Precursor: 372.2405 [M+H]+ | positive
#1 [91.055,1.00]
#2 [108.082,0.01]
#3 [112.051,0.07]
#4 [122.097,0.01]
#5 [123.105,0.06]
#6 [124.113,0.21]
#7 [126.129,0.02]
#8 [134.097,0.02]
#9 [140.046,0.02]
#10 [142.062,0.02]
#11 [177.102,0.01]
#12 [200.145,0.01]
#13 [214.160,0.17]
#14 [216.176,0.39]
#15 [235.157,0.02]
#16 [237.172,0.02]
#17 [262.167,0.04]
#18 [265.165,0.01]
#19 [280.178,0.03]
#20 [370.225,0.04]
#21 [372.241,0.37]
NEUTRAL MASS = 371.2321
FORMULA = C20H29N5O2
FRAGMENTS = 216.176 C15H22N+, 124.113 C8H14N+, 91.055 C7H7+
SMILES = CCC1(CNC(=O)Cn2ncn(C)c2=O)CCN(Cc2ccccc2)CC1
NAME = N-[(1-benzyl-4-ethylpiperidin-4-yl)methyl]-2-(4-methyl-5-oxo-4,5-dihydro-1H-1,2,4-triazol-1-yl)acetamide
INSTRUMENT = Bruker timsTOF Pro 2
COLLISION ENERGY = 40 eV
CCS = 187.0
